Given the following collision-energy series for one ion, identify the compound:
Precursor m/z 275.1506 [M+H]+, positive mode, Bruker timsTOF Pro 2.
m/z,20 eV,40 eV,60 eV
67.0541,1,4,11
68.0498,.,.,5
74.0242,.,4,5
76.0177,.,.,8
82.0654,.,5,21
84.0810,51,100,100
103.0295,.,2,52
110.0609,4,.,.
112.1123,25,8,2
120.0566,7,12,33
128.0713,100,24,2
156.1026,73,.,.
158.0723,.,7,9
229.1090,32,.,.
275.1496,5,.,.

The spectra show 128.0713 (C6H10NO2+) as the strongest signal at low energy, with 84.0810 (C5H10N+) taking its place at high energy.
{"fragments": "229.1090 C12H13N4O+; 156.1026 C8H14NO2+; 128.0713 C6H10NO2+; 120.0566 C6H6N3+; 112.1123 C7H14N+; 103.0295 C6H3N2+; 84.0810 C5H10N+; 82.0654 C5H8N+", "formula": "C14H18N4O2", "smiles": "CCOC(=O)N1CCC(Nc2ncccc2C#N)CC1"}
